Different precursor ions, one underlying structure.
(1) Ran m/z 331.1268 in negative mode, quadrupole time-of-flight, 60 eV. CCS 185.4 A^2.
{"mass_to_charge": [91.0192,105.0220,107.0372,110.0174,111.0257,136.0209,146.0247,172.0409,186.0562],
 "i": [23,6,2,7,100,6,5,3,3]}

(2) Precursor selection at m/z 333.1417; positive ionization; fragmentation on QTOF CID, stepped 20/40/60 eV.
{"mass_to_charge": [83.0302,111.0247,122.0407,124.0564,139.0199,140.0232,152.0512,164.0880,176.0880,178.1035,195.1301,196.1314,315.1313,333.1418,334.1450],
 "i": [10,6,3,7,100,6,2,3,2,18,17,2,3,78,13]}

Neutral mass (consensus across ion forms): 332.1341 from 331.1268 as [M-H]-, 332.1344 from 333.1417 as [M+H]+
formula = C18H18F2N2O2
fragments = from the [M+H]+ precursor, 139.0199 C7H4FO2+
smiles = O=C(NCC1CCN(c2ccccc2F)C1)c1ccc(O)cc1F
